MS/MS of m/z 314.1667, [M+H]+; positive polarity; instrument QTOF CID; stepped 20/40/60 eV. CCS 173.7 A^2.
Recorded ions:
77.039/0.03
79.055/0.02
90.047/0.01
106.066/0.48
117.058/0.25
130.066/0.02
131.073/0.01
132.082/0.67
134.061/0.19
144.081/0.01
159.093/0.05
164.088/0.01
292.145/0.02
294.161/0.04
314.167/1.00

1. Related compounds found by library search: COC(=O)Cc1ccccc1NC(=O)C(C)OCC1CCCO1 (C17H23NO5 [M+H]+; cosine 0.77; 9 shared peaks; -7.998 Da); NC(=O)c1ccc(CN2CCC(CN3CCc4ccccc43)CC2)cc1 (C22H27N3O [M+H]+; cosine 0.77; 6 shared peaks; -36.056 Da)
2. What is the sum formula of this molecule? C18H20FN3O
3. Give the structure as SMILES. NC(=O)c1ccc(CN2CCC(F)(c3ccccn3)CC2)cc1
